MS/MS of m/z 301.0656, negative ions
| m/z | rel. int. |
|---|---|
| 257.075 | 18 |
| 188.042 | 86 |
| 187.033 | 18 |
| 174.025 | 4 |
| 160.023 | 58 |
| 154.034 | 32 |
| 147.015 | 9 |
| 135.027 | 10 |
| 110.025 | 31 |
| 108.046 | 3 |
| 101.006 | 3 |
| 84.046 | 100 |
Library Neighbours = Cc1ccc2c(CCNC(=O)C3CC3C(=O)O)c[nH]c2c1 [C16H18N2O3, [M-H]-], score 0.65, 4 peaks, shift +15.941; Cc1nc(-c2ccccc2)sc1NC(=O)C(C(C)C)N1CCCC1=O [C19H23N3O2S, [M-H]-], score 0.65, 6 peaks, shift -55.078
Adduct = [M-H]-
Formula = C15H14N2O3S
Fragments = 257.075 C14H13N2OS-; 188.042 C10H8N2S-; 160.023 C9H6NS-; 110.025 C5H4NO2-; 84.046 C4H6NO-
Smiles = O=C(O)C1CC1C(=O)NCc1csc(-c2ccccc2)n1
Instrument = Bruker timsTOF Pro 2
Collision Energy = 40 eV
Ccs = 176.8
